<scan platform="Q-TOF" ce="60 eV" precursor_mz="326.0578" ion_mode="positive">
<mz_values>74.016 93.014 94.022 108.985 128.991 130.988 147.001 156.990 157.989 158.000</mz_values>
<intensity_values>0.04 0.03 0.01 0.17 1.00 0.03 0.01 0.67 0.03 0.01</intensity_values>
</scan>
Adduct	[M+H]+
Formula	C13H12ClF4NO2
Smiles	O=C(c1ccc(F)c(Cl)c1)N1CCC(O)(C(F)(F)F)CC1
